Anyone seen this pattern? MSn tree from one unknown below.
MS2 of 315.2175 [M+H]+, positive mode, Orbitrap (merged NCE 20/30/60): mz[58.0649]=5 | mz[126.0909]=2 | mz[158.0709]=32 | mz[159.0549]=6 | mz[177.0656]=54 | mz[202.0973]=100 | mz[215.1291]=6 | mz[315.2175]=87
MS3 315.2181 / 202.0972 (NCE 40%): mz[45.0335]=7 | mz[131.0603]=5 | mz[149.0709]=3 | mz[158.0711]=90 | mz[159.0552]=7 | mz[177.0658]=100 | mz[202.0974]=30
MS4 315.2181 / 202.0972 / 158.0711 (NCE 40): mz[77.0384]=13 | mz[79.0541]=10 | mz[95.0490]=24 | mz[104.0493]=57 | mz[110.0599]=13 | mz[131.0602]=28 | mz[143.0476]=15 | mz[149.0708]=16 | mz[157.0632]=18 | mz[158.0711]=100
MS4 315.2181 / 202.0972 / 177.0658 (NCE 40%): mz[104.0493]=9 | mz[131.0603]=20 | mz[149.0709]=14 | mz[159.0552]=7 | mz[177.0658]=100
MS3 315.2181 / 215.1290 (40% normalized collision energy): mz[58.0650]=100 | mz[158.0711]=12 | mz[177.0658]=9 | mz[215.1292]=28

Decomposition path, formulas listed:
C18H27N4O+, minus C7H15N gives C11H12N3O+, minus C2H4O gives C9H8N3+
C18H27N4O+, minus C6H12O gives C12H15N4+
1. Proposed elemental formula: C18H26N4O
2. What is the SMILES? Cc1ccn2cc(C(=O)NCCN(C)C3CCCCC3)nc2c1
